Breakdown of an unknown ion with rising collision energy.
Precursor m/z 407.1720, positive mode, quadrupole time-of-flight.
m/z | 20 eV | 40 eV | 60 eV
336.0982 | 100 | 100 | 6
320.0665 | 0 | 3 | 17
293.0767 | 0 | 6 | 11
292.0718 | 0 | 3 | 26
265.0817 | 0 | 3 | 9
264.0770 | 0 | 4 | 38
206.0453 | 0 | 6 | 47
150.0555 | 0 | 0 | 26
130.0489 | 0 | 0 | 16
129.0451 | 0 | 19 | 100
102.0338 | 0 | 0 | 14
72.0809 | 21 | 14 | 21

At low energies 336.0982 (C18H14N3O4+) dominates the spectrum; 129.0451 (C8H5N2+) does so at high energies.
1. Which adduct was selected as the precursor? [M+H]+
2. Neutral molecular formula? C22H22N4O4
3. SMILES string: COc1cc(NC(=O)c2cnc3ccccc3n2)c(C(=O)N2CCCC2)cc1OC
